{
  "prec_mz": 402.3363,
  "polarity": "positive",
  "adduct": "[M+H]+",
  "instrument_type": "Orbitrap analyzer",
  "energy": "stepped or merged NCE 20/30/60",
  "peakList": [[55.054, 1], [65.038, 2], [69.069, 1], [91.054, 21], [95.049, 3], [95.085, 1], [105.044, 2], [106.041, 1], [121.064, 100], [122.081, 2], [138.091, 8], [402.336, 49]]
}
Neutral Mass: 401.3294
Precursor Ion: C26H44NO2+
Fragments: 138.091 C8H12NO+; 121.064 C8H9O+; 95.049 C6H7O+; 91.054 C7H7+
Formula: C26H43NO2
Rdbe: 6
Smiles: CCCCCCCCC=CCCCCCCCC(=O)NCc1cccc(OC)c1
Name: (9Z)-N-[(3-Methoxyphenyl)methyl]-9-octadecenamide
